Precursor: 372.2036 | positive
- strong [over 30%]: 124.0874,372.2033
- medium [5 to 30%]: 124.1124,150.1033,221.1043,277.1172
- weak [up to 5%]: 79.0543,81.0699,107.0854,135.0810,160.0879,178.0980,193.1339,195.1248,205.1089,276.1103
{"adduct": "[M+H]+", "candidate_formulas": "C19H25N5O3 (+1.6 ppm), C12H30FN7OS2 (+7.0 ppm), C17H24F3N5O (+8.2 ppm); 49 CHNOPSFCl formulas within 10 ppm", "formula": "C19H25N5O3", "precursor_ion": "C19H26N5O3+", "fragments": "277.1172 C12H15N5O3+; 221.1043 C10H13N4O2+; 195.1248 C9H15N4O+; 178.0980 C9H12N3O+; 150.1033 C8H12N3+; 124.1124 C8H14N+; 124.0874 C6H10N3+", "smiles": "C12CCCCC1N1C(=O)N(C3CCN(c4cc(C)nn4C)C3=O)C(=O)C1C2", "name": "2-[1-(1,3-dimethyl-1H-pyrazol-5-yl)-2-oxopyrrolidin-3-yl]-decahydro-1H-imidazo[1,5-a]indole-1,3-dione", "instrument": "Bruker timsTOF Pro 2", "collision_energy": "40 eV", "ccs": "194.6"}
